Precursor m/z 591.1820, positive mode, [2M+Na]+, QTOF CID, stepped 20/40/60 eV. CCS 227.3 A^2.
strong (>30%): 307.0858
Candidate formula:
C16H13FN2O2
